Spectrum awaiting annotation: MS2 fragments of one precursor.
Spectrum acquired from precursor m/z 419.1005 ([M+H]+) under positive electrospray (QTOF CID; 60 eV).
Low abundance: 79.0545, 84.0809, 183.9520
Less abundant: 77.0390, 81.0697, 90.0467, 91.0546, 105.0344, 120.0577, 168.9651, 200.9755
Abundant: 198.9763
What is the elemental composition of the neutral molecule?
C17H27BrN2O3S
Connectivity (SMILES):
COc1cc(S(=O)(=O)NC2CC(C)(C)NC(C)(C)C2)c(C)cc1Br
Identified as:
4-bromo-5-methoxy-2-methyl-N-(2,2,6,6-tetramethylpiperidin-4-yl)benzene-1-sulfonamide
